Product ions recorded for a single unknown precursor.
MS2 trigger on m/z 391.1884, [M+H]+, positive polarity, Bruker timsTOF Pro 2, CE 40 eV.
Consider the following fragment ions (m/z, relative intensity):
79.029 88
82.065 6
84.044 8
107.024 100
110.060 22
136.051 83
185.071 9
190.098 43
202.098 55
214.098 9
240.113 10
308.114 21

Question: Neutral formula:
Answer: C21H22N6O2
Question: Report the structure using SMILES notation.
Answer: c1(NC2CCN(C(=O)c3cnccn3)CC2)nc(C)cc(Oc2ccccc2)n1
Question: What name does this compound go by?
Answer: 4-methyl-6-phenoxy-N-[1-(pyrazine-2-carbonyl)piperidin-4-yl]pyrimidin-2-amine
